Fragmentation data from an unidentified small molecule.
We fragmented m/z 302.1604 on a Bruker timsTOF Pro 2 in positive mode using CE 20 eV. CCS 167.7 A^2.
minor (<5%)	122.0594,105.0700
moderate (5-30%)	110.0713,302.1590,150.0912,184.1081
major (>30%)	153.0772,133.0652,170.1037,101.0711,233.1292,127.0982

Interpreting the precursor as [M+H]+ gives M = 302.1604 - 1.0073, i.e. 301.1531 Da.
Accurate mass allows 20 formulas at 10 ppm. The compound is C15H19N5O2 (-2.5 ppm, 9 rings plus double bonds).
Given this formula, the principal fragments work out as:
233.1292 C13H17N2O2+, loss of C2H3N3
170.1037 C6H12N5O+, loss of C9H8O
153.0772 C6H9N4O+, loss of C9H11NO
133.0652 C9H9O+, loss of C6H11N5O
101.0711 C4H9N2O+, loss of C11H11N3O
Fragments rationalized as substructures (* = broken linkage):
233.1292 *CCCNC(=O)NC1c2ccccc2CC1O
170.1037 *NC(=O)NCCCn1cncn1
153.0772 *C(=O)NCCCn1cncn1
133.0652 *C1c2ccccc2CC1O
In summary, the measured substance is O=C(NCCCn1cncn1)NC1c2ccccc2CC1O, of composition C15H19N5O2.
